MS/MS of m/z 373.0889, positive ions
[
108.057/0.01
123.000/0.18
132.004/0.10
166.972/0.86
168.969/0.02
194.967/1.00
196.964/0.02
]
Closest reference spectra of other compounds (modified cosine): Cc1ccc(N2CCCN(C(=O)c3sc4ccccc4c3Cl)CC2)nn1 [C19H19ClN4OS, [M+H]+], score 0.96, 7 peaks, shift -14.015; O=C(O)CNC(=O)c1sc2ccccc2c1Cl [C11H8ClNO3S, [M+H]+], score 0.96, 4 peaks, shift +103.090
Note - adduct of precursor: [M+H]+
So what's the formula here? C18H17ClN4OS
Fragment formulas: 194.967 C9H4ClOS+, 166.972 C8H4ClS+, 132.004 C8H4S+
Report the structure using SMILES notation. O=C(c1sc2ccccc2c1Cl)N1CCCN(c2cccnn2)CC1
Instrument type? Bruker timsTOF Pro 2
Which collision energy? 60 eV
Collision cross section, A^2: 179.4
